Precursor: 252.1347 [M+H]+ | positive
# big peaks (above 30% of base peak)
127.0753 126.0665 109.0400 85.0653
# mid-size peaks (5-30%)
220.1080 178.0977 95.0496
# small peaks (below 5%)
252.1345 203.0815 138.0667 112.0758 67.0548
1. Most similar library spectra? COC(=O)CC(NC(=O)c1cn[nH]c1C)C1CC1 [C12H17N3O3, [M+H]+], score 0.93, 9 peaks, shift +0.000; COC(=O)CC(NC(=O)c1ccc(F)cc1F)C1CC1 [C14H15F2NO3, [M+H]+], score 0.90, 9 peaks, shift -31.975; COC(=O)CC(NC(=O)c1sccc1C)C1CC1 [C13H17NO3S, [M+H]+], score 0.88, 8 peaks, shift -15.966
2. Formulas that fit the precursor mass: C12H17N3O3 (+1.7 ppm), C7H18ClN7O (+5.1 ppm), C12H20ClF2N (+8.7 ppm); 9 CHNOPSFCl formulas within 10 ppm
3. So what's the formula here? C12H17N3O3
4. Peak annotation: 220.1080 C11H14N3O2+, 203.0815 C11H11N2O2+, 178.0977 C9H12N3O+, 127.0753 C7H11O2+, 126.0665 C5H8N3O+, 109.0400 C5H5N2O+, 95.0496 C6H7O+, 85.0653 C5H9O+
5. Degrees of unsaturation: 6
6. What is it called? methyl 3-cyclopropyl-3-[(3-methyl-1H-pyrazol-5-yl)formamido]propanoate
7. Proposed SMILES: COC(=O)CC(NC(=O)c1cc(C)n[nH]1)C1CC1
8. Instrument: Bruker timsTOF Pro 2
9. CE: 20 eV
10. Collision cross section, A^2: 156.8
